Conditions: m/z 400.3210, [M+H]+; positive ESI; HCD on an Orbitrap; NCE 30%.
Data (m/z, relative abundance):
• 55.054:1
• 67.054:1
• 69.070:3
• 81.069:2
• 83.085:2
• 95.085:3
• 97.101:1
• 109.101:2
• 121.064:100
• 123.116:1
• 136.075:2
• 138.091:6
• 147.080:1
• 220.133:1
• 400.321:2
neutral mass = 399.3137
precursor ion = C26H42NO2+
fragments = 138.091 C8H12NO+, 121.064 C8H9O+
formula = C26H41NO2
rdbe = 7
np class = Fatty acids / Fatty amides
smiles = CCCCCC=CCC=CCCCCCCCC(=O)NCc1cccc(OC)c1
name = (9Z,12Z)-N-(3-Methoxybenzyl)Octadeca-9,12-Dienamide
